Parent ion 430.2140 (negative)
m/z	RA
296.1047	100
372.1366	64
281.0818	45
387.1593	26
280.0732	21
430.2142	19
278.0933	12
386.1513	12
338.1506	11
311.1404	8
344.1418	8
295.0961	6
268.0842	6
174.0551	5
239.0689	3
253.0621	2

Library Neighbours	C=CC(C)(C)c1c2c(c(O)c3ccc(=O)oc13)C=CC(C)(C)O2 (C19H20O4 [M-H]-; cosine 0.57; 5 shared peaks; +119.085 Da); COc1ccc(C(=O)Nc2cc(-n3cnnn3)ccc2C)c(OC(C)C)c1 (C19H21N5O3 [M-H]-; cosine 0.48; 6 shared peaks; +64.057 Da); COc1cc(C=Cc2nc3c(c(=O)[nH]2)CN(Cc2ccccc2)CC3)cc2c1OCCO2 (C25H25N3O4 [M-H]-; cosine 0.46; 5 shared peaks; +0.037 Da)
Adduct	[M-H]-
Neutral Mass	431.2209
Formula	C26H29N3O3
Smiles	CCCOc1ccc(C=Cc2nc3c(c(=O)[nH]2)CN(Cc2ccccc2)CC3)cc1OC
Name	6-benzyl-2-[2-(3-methoxy-4-propoxyphenyl)ethenyl]-3H,4H,5H,6H,7H,8H-pyrido[4,3-d]pyrimidin-4-one
Instrument	Bruker timsTOF Pro 2
Collision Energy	40 eV
Ccs	232.3
